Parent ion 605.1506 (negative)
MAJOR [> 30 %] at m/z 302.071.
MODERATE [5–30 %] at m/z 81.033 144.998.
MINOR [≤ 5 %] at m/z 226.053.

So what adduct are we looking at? [2M-H]-
Formula: C12H17NO6S
Detected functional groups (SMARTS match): carboxylic acid; methoxy; sulfonamide; pyrrolidine; furan
Q: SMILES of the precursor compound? COCC1(C(=O)O)CCCN1S(=O)(=O)c1ccc(C)o1
MS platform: Bruker timsTOF Pro 2
CE: 20/40/60 eV combined
Collision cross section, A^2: 224.8
